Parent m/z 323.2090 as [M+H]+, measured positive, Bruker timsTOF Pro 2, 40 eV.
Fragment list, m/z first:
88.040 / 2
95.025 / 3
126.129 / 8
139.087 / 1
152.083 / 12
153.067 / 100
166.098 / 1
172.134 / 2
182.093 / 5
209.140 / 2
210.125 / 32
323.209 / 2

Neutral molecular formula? C16H26N4O3
SMILES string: COCCn1ccc(C(=O)N2CCCNC(=O)C2CC(C)C)n1
